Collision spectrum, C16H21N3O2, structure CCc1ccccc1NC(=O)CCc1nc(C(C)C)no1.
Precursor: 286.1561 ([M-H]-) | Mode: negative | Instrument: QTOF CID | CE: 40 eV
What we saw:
95.026|100% (C4H3N2O-), 96.009|12%, 109.041|14% (C5H5N2O-), 120.081|98% (C8H10N-), 151.051|20% (C7H7N2O2-)
